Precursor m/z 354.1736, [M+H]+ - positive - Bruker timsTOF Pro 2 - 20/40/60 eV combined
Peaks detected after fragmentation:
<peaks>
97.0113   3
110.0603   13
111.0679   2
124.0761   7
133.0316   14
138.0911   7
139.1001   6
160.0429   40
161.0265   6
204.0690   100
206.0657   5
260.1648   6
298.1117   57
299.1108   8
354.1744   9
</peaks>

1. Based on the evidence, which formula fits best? C18H27NO4S
2. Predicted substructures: amide, benzene ring
3. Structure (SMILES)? c1(C(C)(C)C)ccc(OCCNC(=O)CC2CCS(=O)(=O)C2)cc1
